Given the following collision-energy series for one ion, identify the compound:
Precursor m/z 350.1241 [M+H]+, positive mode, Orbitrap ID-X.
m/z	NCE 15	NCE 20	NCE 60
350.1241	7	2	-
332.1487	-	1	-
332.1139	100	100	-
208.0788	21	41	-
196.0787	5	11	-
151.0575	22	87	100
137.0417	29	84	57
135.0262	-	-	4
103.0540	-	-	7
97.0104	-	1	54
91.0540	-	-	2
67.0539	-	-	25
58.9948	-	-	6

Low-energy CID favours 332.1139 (C18H22NOS2+), whereas high-energy CID favours 151.0575 (C9H11S+).
{"fragments": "332.1139 C18H22NOS2+, 208.0788 C11H14NOS+, 196.0787 C10H14NOS+, 151.0575 C9H11S+, 137.0417 C8H9S+, 97.0104 C5H5S+, 67.0539 C5H7+", "formula": "C18H23NO2S2", "smiles": "CC(O)(CNC(=O)C1(c2cccs2)CCCC1)Cc1ccsc1"}
